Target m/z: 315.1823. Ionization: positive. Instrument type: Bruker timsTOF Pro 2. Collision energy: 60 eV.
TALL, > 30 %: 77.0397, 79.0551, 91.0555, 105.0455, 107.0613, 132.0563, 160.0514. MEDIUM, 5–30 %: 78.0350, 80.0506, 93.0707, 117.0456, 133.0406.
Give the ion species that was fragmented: [M+H]+. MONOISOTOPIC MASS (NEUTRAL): 314.1743. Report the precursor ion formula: C17H23N4O2+. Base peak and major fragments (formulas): 160.0514 C8H6N3O+, 132.0563 C7H6N3+, 107.0613 C6H7N2+, 105.0455 C6H5N2+, 77.0397 C6H5+. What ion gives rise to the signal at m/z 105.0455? C6H5N2+. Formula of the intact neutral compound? C17H22N4O2. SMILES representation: O=C(NCC1CCCC2(CCC2)O1)Nc1cnn2ccccc12. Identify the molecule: 3-({5-oxaspiro[3.5]nonan-6-yl}methyl)-1-{pyrazolo[1,5-a]pyridin-3-yl}urea.
